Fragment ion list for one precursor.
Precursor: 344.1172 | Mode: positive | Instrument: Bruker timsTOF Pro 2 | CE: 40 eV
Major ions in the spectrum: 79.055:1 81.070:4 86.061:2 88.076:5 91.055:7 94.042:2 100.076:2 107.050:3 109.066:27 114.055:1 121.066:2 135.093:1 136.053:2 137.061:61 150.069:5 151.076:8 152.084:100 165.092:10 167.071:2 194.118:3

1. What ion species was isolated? [M+H]+
2. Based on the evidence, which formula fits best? C15H21NO6S
3. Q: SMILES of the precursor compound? COc1cc(C)c(S(=O)(=O)CC(=O)N2CCOCC2)cc1OC
